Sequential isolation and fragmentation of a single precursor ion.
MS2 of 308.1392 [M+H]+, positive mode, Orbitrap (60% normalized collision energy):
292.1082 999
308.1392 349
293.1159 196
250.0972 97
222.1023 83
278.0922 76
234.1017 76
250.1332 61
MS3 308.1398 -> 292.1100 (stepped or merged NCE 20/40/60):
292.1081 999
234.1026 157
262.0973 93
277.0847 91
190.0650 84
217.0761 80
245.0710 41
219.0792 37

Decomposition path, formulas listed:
C18H18N3O2+ -(CH4)-> C17H14N3O2+
formula: C18H17N3O2
smiles: CC1CCCc2c1nc(N)c(C#N)c2-c1ccc2c(c1)OCO2
